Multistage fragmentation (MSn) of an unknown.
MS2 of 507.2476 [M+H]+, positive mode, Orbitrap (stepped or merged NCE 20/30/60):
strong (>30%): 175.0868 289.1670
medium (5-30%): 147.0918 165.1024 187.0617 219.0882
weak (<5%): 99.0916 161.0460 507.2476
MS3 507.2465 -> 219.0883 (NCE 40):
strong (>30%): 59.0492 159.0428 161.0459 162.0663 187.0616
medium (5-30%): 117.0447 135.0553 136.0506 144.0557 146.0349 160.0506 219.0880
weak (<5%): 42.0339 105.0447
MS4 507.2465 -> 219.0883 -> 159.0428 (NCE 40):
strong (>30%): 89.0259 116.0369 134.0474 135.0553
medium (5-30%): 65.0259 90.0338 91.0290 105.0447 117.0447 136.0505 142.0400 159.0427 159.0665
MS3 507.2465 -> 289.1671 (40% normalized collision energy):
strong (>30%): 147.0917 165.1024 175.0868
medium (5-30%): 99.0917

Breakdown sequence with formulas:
C25H31N8O4+ -(C15H20N4O2)-> C10H11N4O2+ -(C2H6NO)-> C8H5N3O+
C25H31N8O4+ -(C10H10N4O2)-> C15H21N4O2+
Candidate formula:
C25H30N8O4
Library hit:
Roblitinib
Give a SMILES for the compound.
COCCNc1cc(NC(=O)N2CCCc3cc(CN4CCN(C)CC4=O)c(C=O)nc32)ncc1C#N
